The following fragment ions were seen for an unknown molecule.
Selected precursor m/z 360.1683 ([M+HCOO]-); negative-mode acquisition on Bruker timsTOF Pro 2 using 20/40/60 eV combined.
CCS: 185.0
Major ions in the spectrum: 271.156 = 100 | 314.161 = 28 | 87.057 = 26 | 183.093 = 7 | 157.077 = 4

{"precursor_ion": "C17H22N5O4-", "fragments": "314.161 C16H20N5O2-; 271.156 C15H19N4O-; 183.093 C12H11N2-; 157.077 C10H9N2-; 87.057 C3H7N2O-", "formula": "C16H21N5O2", "rdbe": "9", "groups": "amide, urea, benzene ring, pyrazole", "smiles": "c1cccc(-n2ncc(C(C)NC(=O)C(C)NC(N)=O)c2C)c1", "name": "2-(carbamoylamino)-N-[1-(5-methyl-1-phenyl-1H-pyrazol-4-yl)ethyl]propanamide"}
